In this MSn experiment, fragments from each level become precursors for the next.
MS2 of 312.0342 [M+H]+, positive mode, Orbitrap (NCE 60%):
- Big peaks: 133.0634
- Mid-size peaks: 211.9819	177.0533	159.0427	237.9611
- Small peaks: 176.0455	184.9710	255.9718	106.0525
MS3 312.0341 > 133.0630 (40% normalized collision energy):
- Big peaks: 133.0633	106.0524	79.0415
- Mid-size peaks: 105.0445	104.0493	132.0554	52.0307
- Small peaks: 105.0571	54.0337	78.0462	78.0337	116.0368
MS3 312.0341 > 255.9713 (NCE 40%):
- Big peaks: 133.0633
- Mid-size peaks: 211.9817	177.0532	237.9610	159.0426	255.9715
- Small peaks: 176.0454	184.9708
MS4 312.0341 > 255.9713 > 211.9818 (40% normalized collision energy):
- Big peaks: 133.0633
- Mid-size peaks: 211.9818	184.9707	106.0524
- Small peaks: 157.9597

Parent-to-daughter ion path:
C12H15BrN3O2+ -(C5H8BrO2)-> C7H7N3+
C12H15BrN3O2+ -(C4H8)-> C8H7BrN3O2+ -(CO2)-> C7H7BrN3+
FORMULA: C12H14BrN3O2
SMILES: CC(C)(C)OC(=O)Nc1cc2cn[nH]c2cc1Br
